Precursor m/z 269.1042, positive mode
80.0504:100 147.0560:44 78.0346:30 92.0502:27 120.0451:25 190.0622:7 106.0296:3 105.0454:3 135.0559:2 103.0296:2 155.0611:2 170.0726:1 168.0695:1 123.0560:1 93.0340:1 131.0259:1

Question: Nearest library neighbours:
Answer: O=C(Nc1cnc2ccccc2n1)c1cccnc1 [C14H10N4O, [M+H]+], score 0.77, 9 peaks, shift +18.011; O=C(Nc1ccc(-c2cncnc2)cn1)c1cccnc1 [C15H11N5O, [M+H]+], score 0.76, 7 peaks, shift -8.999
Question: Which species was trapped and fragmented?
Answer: [M+H]+
Question: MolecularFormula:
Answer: C14H12N4O2
Question: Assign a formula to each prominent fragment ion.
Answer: 190.0622 C9H8N3O2+, 147.0560 C8H7N2O+, 106.0296 C6H4NO+, 80.0504 C5H6N+, 78.0346 C5H4N+
Question: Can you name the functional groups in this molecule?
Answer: amide, pyridine, furan, pyrimidine
Question: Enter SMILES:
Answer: Cc1oc2ncnc(NC(=O)c3cccnc3)c2c1C
Question: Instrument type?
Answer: Bruker timsTOF Pro 2
Question: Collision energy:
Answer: 60 eV
Question: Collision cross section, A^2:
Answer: 162.7
